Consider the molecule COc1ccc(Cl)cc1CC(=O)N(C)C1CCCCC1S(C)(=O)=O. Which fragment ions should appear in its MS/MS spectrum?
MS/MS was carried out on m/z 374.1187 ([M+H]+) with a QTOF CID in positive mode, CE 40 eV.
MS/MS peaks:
(192.1061,100) C8H18NO2S+; (155.0266,72) C8H8ClO+; (127.0318,7) C7H8Cl+; (125.0163,28) C7H6Cl+; (112.1130,27) C7H14N+
(91.0552,2) C7H7+; (81.0705,3) C6H9+
CCS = 183.0
